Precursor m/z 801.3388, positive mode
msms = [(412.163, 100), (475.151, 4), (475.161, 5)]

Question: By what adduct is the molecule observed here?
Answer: [2M+Na]+
Question: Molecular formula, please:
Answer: C20H24FN3O4
Question: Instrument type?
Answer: Bruker timsTOF Pro 2
Question: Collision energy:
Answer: 20/40/60 eV combined
Question: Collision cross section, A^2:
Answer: 262.8
